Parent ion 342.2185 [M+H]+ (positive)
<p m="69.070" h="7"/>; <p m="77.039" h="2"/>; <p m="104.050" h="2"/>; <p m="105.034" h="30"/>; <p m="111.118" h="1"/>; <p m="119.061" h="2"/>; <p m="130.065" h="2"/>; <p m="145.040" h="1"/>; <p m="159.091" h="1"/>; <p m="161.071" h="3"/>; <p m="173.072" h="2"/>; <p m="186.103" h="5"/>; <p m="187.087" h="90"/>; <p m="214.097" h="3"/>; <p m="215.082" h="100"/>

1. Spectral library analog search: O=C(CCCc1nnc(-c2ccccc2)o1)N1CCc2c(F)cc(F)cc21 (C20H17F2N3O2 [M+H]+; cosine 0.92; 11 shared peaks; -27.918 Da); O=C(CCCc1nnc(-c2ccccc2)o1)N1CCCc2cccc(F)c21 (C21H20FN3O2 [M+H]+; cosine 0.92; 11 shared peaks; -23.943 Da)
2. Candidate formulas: C12H29ClFN7O (+1.8 ppm), C20H27N3O2 (+2.6 ppm), C15H25F2N7 (-8.0 ppm); 29 CHNOPSFCl formulas within 10 ppm
3. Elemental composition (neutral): C20H27N3O2
4. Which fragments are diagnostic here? 77.039 = phenyl
5. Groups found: amide, benzene ring, long alkyl chain
6. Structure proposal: O=C(CCCc1nnc(-c2ccccc2)o1)NC1CCCCCCC1
7. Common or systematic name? N-cyclooctyl-4-(5-phenyl-1,3,4-oxadiazol-2-yl)butanamide
8. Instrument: Bruker timsTOF Pro 2
9. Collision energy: 40 eV
10. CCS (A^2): 195.0
